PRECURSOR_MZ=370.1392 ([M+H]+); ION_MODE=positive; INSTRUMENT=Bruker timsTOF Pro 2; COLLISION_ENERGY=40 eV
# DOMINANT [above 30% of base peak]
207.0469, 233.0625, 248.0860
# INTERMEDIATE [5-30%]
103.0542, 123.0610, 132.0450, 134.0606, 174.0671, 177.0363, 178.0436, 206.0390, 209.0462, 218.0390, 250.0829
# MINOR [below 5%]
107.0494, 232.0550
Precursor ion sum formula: C20H21FN3OS+. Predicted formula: C20H20FN3OS. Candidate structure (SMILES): CC(Sc1nnc(-c2ccccc2OC)n1CC=C)c1ccc(F)cc1.
